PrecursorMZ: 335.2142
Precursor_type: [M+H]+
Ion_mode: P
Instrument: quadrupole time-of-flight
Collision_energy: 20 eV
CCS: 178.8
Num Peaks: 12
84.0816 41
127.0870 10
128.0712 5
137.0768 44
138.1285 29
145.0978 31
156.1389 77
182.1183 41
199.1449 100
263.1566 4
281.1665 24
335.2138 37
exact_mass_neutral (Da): 334.2057
Looking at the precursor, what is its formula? C19H28FN2O2+
Diagnostic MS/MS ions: 84.0816 = tetrahydropyridinium (piperidine type)
What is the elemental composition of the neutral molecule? C19H27FN2O2
Calc. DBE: 7
2D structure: CC(NC(=O)N1CCCC(OC2CCC2)C1)c1ccc(F)c(C)c1
